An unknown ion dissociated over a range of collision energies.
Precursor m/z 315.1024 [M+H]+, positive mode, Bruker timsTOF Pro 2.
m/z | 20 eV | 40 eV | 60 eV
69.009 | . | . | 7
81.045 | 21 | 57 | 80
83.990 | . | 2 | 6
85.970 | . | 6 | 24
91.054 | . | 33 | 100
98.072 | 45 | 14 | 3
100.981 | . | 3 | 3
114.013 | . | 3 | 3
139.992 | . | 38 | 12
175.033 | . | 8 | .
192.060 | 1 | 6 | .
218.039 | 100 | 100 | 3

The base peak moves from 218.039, C10H8N3OS+, at the lowest energy to 91.054, C7H7+, at the highest.
{"fragments": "218.039 C10H8N3OS+, 139.992 C4H2N3OS+, 98.072 C4H8N3+, 91.054 C7H7+, 81.045 C4H5N2+", "formula": "C14H14N6OS", "smiles": "C(=O)(NCc1cc[nH]n1)Nc1nnc(Cc2ccccc2)s1"}
